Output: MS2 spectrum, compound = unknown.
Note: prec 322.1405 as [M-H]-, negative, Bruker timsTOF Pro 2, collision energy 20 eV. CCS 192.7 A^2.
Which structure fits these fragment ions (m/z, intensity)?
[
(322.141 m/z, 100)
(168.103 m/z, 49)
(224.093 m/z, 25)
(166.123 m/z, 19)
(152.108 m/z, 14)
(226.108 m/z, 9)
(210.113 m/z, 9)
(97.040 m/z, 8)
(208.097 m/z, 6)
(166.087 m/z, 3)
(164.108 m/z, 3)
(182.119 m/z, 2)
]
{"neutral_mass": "323.1481", "fragments": "226.108 C11H16NO4-, 224.093 C11H14NO4-, 210.113 C11H16NO3-, 208.097 C11H14NO3-, 168.103 C9H14NO2-, 166.123 C10H16NO-, 152.108 C9H14NO-, 97.040 C4H5N2O-", "formula": "C15H21N3O5", "smiles": "C1(C(=O)O)CC2CCCCC2N1C(=O)COCc1nc(C)no1", "name": "1-{2-[(3-methyl-1,2,4-oxadiazol-5-yl)methoxy]acetyl}-octahydro-1H-indole-2-carboxylic acid"}
